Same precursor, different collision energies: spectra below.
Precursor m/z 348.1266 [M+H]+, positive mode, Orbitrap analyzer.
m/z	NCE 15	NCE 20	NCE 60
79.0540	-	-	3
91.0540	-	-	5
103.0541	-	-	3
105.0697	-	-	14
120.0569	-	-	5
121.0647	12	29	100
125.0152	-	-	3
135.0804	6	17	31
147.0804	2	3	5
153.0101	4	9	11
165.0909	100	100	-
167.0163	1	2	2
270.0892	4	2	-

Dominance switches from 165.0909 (C10H13O2+) to 121.0647 (C8H9O+) across the collision energy range.
Fragment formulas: 165.0909 C10H13O2+, 135.0804 C9H11O+, 121.0647 C8H9O+, 105.0697 C8H9+. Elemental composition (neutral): C18H21NO4S. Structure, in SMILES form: COc1ccc(C(CCO)NC(=O)c2cc3c(s2)CCOC3)cc1. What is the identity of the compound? N-[3-hydroxy-1-(4-methoxyphenyl)propyl]-4H,6H,7H-thieno[3,2-c]pyran-2-carboxamide.
